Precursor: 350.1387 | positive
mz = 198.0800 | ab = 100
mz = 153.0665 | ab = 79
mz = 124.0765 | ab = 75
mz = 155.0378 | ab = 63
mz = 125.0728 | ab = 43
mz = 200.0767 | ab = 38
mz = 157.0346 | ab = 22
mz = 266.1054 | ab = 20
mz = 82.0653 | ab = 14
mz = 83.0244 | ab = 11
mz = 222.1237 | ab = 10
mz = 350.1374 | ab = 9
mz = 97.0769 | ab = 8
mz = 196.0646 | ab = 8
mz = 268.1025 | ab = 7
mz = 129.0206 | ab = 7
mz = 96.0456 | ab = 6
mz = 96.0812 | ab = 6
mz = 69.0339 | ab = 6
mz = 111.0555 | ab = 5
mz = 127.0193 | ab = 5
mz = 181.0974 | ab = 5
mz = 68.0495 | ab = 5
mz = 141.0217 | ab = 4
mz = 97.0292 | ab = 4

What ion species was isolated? [M+H]+
Elemental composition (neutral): C16H20ClN5O2
Structure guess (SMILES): Cc1noc(CCCC(=O)N2CCN(c3ccncc3Cl)CC2)n1
Instrument: Bruker timsTOF Pro 2
Collision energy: 40 eV
Collision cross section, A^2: 173.7
